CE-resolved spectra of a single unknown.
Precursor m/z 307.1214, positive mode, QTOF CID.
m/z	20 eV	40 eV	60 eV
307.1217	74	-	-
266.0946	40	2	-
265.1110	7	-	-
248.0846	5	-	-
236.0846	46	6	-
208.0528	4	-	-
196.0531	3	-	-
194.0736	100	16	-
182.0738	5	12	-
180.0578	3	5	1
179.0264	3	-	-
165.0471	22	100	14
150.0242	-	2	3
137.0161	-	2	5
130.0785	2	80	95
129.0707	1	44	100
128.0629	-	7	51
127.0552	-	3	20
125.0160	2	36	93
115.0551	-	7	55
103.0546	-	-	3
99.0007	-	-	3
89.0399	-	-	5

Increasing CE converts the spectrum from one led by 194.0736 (C11H13ClN+) to one led by 129.0707 (C10H9+).
Note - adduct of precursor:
[M+H]+
Key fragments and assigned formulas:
236.0846 C13H15ClNO+; 194.0736 C11H13ClN+; 182.0738 C10H13ClN+; 165.0471 C10H10Cl+; 130.0785 C10H10+; 129.0707 C10H9+; 128.0629 C10H8+; 127.0552 C10H7+
Which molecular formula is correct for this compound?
C16H19ClN2O2
Best-matching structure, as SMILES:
CC(=O)N1CC(C(=O)N2CCCC2c2ccccc2Cl)C1
